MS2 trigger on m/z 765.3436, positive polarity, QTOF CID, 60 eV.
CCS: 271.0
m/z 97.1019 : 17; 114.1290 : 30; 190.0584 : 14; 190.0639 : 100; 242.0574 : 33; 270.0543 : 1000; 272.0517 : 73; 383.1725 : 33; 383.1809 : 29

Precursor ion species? [2M+H]+. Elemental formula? C17H26N4O4S. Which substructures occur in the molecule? amide, sulfonamide, pyrimidine. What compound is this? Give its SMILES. CC1CCCCC1NC(=O)Cn1cnc2c(c1=O)CCN(S(C)(=O)=O)C2.
